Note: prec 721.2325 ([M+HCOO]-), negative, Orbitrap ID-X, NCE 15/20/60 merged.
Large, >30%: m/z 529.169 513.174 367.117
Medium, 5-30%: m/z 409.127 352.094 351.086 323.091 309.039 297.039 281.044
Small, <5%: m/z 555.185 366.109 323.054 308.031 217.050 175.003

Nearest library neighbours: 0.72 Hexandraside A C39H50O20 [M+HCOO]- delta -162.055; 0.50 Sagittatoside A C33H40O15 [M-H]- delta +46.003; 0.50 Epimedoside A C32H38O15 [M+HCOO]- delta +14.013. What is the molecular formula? C33H40O15. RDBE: 14. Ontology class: Flavonoid glycosides. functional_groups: phenol, alcohol, methoxy, glycoside, benzene ring, prenyl. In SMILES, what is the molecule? COc1ccc(-c2oc3c(CC=C(C)C)c(OC4OC(CO)C(O)C(O)C4O)cc(O)c3c(=O)c2OC2OC(C)C(O)C(O)C2O)cc1. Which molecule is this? Icariin. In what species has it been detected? Epimedium sempervirens, Epimedium grandiflorum, Epimedium wushanense and others.
